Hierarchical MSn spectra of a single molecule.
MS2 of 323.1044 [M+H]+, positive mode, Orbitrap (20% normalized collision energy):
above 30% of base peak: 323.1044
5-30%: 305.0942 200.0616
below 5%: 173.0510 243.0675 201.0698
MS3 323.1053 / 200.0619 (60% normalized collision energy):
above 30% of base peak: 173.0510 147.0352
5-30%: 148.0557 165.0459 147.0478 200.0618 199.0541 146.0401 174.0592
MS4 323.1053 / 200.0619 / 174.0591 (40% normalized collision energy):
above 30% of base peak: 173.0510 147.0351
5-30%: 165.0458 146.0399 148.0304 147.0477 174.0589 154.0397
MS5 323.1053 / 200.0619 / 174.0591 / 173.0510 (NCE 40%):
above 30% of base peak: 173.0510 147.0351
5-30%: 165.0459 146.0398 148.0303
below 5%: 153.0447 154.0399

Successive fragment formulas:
C16H12FN6O+, minus C5H5N3O gives C11H7FN3+, minus CN gives C10H7FN2+, minus H gives C10H6FN2+
{"formula": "C16H11FN6O", "class": "Diazanaphthalenes / Benzodiazines", "smiles": "O=C(NNc1nc2cc(F)ccc2n2cccc12)c1cnccn1"}
